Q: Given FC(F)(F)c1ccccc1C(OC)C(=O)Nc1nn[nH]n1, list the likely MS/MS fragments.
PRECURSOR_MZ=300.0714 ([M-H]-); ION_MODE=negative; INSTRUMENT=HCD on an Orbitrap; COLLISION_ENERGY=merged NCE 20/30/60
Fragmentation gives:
MAJOR (30-100%) | 257.0544, 300.0715 [C11H9F3N5O2-]
MODERATE (5-30%) | 110.0106 [C2N5O-], 174.0297 [C8H5F3O-], 189.0531 [C9H8F3O-]
MINOR (0-5%) | 41.9981 [CNO-], 42.0094, 285.0486 [C10H6F3N5O2-]
